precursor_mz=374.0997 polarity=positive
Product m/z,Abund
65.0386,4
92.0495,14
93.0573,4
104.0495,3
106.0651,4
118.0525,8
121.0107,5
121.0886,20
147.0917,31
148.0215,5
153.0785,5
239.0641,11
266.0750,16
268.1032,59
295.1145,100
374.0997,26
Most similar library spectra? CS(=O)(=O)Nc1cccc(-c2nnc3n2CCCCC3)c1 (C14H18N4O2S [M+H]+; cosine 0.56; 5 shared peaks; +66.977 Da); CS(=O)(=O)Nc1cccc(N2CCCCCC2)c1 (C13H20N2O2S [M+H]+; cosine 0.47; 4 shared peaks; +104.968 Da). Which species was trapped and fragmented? [M+H]+. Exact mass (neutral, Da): 373.0919. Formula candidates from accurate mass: C17H19Cl2F2N3 (0.0 ppm), C18H19N3O2S2 (+1.5 ppm), C12H21F2N3O4S2 (-4.6 ppm); 60 CHNOPSFCl formulas within 5 ppm. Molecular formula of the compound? C18H19N3O2S2. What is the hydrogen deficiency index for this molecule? 11. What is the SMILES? CCCc1cc(-c2nc(-c3ccc(NS(C)(=O)=O)cc3)cs2)ccn1. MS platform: Orbitrap ID-X, MSn scans merged into one pseudo-MS2. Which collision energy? stepped or merged NCE 20/40/45/60.
